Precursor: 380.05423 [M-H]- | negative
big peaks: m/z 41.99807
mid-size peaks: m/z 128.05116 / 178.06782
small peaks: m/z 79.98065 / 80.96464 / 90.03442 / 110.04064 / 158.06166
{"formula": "C15H18ClF2NO4S", "fragments": "128.05116 C6H7FNO-; 110.04064 C6H5FN-; 41.99807 CNO-", "smiles": "O=C(NS(=O)(=O)CCc1cccc(Cl)c1)C(F)(F)C1CCOCC1", "instrument": "Orbitrap ID-X", "collision_energy": "60% (normalized)"}
